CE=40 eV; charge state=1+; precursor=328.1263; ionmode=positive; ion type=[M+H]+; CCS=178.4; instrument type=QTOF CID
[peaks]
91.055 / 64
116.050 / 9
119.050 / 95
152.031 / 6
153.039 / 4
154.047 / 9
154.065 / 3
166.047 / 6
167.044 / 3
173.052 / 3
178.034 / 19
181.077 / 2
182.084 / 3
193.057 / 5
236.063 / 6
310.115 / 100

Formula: C18H15F2N3O
Smiles: Cc1ccccc1C(=O)Nc1cc(C)n(-c2ccc(F)cc2F)n1
